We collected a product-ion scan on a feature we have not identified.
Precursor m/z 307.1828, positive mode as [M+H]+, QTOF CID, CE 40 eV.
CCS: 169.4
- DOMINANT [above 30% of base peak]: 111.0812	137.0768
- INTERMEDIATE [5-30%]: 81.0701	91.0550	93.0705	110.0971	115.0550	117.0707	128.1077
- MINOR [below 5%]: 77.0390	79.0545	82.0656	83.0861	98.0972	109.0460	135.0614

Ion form [M+H]+; neutral M computed as 307.1828 - 1.0073 = 306.1755.
10 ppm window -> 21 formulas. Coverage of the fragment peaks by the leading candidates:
C17H23FN2O2 +3.8 ppm, 100%
C10H20F2N8O +8.9 ppm, 83%
C22H23F -9.3 ppm, 73%
C17H23FN2O2 is favoured by the fragmentation data (+3.8 ppm; RDBE 7).
Taking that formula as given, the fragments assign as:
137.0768 C9H10F+, loss of C8H14N2O2
135.0614 C9H8F+, loss of C8H16N2O2
128.1077 C7H14NO+, loss of C10H10FNO
111.0812 C7H11O+, loss of C10H13FN2O
110.0971 C7H12N+, loss of C10H12FNO2
82.0656 C5H8N+, loss of C12H16FNO2
81.0701 C6H9+, loss of C11H15FN2O2
77.0390 C6H5+, loss of C11H19FN2O2; phenyl
Fragments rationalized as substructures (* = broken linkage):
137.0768 *C(C)c1ccc(F)cc1C
135.0614 *C(C)c1ccc(F)cc1C
128.1077 *NC1CC12CCOCC2
111.0812 *C1CC12CCOCC2
The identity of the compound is Cc1cc(F)ccc1C(C)NC(=O)NC1CC12CCOCC2, formula C17H23FN2O2.
